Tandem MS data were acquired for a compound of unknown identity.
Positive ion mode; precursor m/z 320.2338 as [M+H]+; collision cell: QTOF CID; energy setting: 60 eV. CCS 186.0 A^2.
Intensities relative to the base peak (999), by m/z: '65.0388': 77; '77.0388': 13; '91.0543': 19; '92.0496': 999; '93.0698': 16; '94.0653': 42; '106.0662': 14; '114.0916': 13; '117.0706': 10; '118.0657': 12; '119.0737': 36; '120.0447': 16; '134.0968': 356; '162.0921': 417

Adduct [M+H]+ -> M = 320.2338 - 1.0073 = 319.2265 Da
Q: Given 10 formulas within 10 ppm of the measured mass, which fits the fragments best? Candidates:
C18H29N3O2 +1.7 ppm, 100%
C13H30ClN7 +4.4 ppm, 22%
C11H26FN9O +6.5 ppm, 10%
C13H27F2N7 -9.6 ppm, 30%
Result: C18H29N3O2 explains the most MS/MS signal at +1.7 ppm, RDBE 6.
Formulas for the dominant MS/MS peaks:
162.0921 C10H12NO+, loss of C8H18N2O
134.0968 C9H12N+, loss of C9H18N2O2
119.0737 C8H9N+, loss of C10H21N2O2
94.0653 C6H8N+, loss of C12H22N2O2
92.0496 C6H6N+, loss of C12H24N2O2
65.0388 C5H5+, loss of C13H25N3O2
It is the C18H29N3O2 compound drawn as CC(C)Nc1cccc(C(=O)NCCCN2CCC(O)CC2)c1.
